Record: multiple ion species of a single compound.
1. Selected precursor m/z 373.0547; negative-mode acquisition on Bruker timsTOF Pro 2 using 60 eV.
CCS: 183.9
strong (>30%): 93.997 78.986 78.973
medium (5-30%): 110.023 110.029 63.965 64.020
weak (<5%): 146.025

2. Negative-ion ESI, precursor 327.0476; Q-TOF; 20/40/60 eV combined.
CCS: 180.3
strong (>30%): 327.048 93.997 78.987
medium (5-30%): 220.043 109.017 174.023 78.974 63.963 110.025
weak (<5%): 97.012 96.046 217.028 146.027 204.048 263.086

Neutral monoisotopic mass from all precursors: 328.0565 from 373.0547 as [M+HCOO]-, 328.0549 from 327.0476 as [M-H]-.
Composition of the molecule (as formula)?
C13H16N2O4S2
Assigned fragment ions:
from the [M+HCOO]- precursor, 110.029 C2H8NO2S-; 110.023 C5H4NO2-; 93.997 CH4NO2S-; 78.986 CH3O2S-; 78.973 HNO2S-
2D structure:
Cc1ccc(CNC(=O)c2ccc(CNS(C)(=O)=O)o2)s1
